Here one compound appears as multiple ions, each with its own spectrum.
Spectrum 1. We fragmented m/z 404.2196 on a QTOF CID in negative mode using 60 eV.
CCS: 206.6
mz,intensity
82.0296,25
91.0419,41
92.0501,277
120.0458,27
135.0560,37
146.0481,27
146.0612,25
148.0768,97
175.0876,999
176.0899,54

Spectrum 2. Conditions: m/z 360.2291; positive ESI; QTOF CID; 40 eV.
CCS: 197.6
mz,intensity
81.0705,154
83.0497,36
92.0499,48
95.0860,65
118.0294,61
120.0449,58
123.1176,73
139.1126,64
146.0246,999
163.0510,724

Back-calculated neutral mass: 359.2214 from 404.2196 as [M+HCOO]-; 359.2218 from 360.2291 as [M+H]+.
- Which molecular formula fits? C20H29N3O3
- What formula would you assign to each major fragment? from the [M+H]+ precursor, 163.0510 C8H7N2O2+; 146.0246 C8H4NO2+; 123.1176 C9H15+; 95.0860 C7H11+; 81.0705 C6H9+
- What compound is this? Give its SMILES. C1(CC(C)C)CC(NC(=O)Nc2cccc(C(=O)NC3CC3)c2)CCO1
